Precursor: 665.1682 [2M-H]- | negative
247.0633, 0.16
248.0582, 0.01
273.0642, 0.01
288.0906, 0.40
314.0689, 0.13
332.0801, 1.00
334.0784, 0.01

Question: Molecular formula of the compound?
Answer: C16H16ClN3O3
Question: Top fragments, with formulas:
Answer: 332.0801 C16H15ClN3O3-, 288.0906 C15H15ClN3O-
Question: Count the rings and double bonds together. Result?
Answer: 10
Question: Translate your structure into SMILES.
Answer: Cc1nn(-c2ccc(Cl)cc2)cc1C(=O)N(CC(=O)O)C1CC1
Question: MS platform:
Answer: Bruker timsTOF Pro 2
Question: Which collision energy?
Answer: 40 eV
Question: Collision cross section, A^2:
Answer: 241.4
